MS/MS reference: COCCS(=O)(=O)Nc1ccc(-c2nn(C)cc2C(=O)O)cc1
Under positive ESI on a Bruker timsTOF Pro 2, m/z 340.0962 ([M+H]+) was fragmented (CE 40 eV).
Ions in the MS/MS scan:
high (30-100%): m/z 217.085
mid (5-30%): m/z 144.069; 145.076; 170.072; 171.056; 172.063; 172.087; 173.095; 198.067; 199.074; 200.082; 216.077
Ion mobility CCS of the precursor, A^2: 185.2
